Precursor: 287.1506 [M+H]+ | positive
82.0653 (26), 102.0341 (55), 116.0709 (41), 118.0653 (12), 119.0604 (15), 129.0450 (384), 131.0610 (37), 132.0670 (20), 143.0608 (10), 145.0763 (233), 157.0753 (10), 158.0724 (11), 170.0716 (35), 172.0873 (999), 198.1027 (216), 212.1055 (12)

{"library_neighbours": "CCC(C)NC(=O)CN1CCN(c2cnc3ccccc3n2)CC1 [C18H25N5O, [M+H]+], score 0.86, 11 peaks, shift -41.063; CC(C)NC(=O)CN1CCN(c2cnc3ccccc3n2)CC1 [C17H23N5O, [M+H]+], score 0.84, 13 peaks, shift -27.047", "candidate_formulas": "C15H18N4O2 (+1.2 ppm), C12H22ClF3N2 (+3.4 ppm), C10H18F4N4O (+5.8 ppm), C10H24FN2O4P (-8.6 ppm); 24 CHNOPSFCl formulas within 10 ppm", "formula": "C15H18N4O2", "fragments": "198.1027 C12H12N3+, 172.0873 C10H10N3+, 170.0716 C10H8N3+, 131.0610 C8H7N2+, 129.0450 C8H5N2+, 116.0709 C5H10NO2+", "smiles": "COC(=O)CN1CCN(c2cnc3ccccc3n2)CC1", "instrument": "Bruker timsTOF Pro 2", "collision_energy": "40 eV", "ccs": "168.1"}
